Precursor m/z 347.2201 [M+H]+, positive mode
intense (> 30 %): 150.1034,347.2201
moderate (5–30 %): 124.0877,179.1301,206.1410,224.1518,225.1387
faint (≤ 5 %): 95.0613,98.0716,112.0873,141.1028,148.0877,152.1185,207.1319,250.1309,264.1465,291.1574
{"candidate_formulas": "C16H31ClN4O2 (-2.1 ppm), C17H26N6O2 (+3.2 ppm), C19H32F2OS (-4.0 ppm), C18H35O2PS (+9.5 ppm); 27 CHNOPSFCl formulas within 10 ppm", "formula": "C17H26N6O2", "precursor_ion": "C17H27N6O2+", "fragments": "224.1518 C10H18N5O+; 206.1410 C10H16N5+; 179.1301 C9H15N4+; 150.1034 C8H12N3+; 124.0877 C6H10N3+", "smiles": "C(C)c1nc2n(n1)CC(NCC(=O)Nc1cc(C(C)(C)C)no1)CC2", "instrument": "Bruker timsTOF Pro 2", "collision_energy": "20/40/60 eV combined", "ccs": "184.0"}
